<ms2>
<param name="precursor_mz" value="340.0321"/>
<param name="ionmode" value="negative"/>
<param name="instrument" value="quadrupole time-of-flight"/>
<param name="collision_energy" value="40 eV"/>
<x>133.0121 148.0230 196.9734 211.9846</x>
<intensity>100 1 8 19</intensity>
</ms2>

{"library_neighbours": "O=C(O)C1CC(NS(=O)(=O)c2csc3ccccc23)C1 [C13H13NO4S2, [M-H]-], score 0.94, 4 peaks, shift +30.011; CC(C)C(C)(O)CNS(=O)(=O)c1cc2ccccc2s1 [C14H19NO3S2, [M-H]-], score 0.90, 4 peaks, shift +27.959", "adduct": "[M-H]-", "candidate_formulas": "C14H15NO5S2 (+0.6 ppm), C13H13FN3O3PS (-1.6 ppm), C13H10F2N3O4P (+4.9 ppm); 104 CHNOPSFCl formulas within 10 ppm", "formula": "C14H15NO5S2", "precursor_ion": "C14H14NO5S2-", "groups": "carboxylic acid, sulfonamide, benzene ring, thiophene", "smiles": "O=C(O)C(NS(=O)(=O)c1csc2ccccc12)C1CCOC1"}
